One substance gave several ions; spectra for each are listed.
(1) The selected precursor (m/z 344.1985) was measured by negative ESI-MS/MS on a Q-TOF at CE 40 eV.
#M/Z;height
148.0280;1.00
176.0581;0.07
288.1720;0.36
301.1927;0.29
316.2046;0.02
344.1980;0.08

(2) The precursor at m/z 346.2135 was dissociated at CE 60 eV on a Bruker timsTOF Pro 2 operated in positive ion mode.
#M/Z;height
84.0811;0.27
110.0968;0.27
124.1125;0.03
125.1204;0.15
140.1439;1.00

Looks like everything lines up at 345.2058 from 344.1985 as [M-H]-, 345.2062 from 346.2135 as [M+H]+ neutral.
Candidate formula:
C19H27N3O3
Interpreted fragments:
from the [M+H]+ precursor, 140.1439 C9H18N+; 125.1204 C8H15N+; 110.0968 C7H12N+; 84.0811 C5H10N+
SMILES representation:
CC1Oc2ccc(NC(=O)C(C(C)C)N3CCCCC3)cc2NC1=O
Compound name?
3-methyl-N-(2-methyl-3-oxo-3,4-dihydro-2H-1,4-benzoxazin-6-yl)-2-(piperidin-1-yl)butanamide
